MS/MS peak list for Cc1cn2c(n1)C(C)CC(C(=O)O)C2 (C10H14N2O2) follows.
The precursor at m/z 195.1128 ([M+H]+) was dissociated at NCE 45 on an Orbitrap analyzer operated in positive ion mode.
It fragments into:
mz,intensity
69.069,107
83.060,195
95.060,463
96.068,253
109.076,84
123.091,68
127.050,153
133.076,72
134.084,83
135.091,928
147.091,74
149.107,697
177.102,98
180.089,182
195.113,999
